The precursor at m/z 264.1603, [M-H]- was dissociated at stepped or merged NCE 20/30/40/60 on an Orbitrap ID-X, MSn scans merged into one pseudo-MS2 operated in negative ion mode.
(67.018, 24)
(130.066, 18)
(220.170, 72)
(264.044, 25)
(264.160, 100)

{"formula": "C15H23NO3", "fragments": "220.170 C14H22NO-, 130.066 C9H8N-, 67.018 C4H3O-", "smiles": "CC(C)(C)CC1CCCN1Cc1ccoc1C(=O)O"}
